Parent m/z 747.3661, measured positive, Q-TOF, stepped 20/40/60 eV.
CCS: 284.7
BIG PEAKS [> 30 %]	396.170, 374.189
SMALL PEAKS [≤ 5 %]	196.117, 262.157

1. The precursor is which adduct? [2M+H]+
2. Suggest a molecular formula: C20H24FN3O3
3. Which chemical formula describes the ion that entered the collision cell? C40H49F2N6O6+
4. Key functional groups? amide; benzene ring; piperidine; pyrazole; aryl fluoride
5. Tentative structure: CC1Cc2c(C(=O)N3CCC(Oc4ccccc4F)CC3)n[nH]c2C(C)O1
